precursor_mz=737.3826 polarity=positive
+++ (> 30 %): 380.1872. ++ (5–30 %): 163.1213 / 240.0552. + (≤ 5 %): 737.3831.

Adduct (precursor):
[2M+Na]+
What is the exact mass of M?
357.1965
Neutral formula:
C19H24FN5O
Give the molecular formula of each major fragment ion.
163.1213 C8H16N2Na+
Please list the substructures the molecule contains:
tertiary amine; urea; benzene ring; piperazine; pyrazole; aryl fluoride
Structural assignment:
Cc1cc(NC(=O)N2CCN(CC3CC3)CC2)nn1-c1cccc(F)c1
Instrument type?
Bruker timsTOF Pro 2
Collision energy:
stepped 20/40/60 eV
Collision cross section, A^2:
280.4
